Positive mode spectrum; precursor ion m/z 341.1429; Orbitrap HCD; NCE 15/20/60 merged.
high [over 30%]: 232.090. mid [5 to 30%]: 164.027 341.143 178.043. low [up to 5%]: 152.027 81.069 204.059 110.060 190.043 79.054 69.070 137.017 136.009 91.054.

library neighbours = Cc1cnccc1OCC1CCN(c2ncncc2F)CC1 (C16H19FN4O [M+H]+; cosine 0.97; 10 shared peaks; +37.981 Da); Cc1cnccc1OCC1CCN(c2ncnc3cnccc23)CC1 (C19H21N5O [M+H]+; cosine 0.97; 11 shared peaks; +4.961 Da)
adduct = [M+H]+
formula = C18H20N4OS
groups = pyridine; piperidine; thiazole
smiles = Cc1cnccc1OCC1CCN(c2nc3cnccc3s2)CC1
